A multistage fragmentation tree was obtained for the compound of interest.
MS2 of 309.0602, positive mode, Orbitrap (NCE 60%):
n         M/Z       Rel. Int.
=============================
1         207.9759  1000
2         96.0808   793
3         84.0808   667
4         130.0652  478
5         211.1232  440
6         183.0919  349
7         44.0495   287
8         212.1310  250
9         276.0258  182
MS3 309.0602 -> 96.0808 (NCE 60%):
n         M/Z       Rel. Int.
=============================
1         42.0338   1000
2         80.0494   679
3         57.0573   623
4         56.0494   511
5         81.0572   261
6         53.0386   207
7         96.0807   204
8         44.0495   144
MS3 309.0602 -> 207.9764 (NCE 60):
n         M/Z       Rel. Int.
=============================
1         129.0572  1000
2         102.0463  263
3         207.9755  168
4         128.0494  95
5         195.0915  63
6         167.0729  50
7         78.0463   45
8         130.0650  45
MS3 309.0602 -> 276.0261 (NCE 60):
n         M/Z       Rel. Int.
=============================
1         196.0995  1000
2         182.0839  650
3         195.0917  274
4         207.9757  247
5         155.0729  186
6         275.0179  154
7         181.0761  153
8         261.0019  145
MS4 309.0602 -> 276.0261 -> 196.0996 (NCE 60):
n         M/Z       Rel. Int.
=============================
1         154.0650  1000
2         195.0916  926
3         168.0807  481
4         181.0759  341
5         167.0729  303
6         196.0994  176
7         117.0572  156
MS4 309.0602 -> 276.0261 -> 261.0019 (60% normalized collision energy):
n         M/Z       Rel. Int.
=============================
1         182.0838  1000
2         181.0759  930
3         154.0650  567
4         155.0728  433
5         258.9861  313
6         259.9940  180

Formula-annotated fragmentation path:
C14H18BrN2O+ -(C8H8BrNO)-> C6H10N+
C14H18BrN2O+ -(C5H11NO)-> C9H7BrN+
C14H18BrN2O+ -(CH5O)-> C13H13BrN2+ -(BrH)-> C13H12N2+
C14H18BrN2O+ -(CH5O)-> C13H13BrN2+ -(CH3)-> C12H10BrN2+
adduct: [M+H]+
formula: C14H17BrN2O
name: (S)-(5-bromo-1H-indol-3-yl)((R)-1-methylpyrrolidin-2-yl)methanol
smiles: CN1CCCC1C(O)c1c[nH]c2ccc(Br)cc12
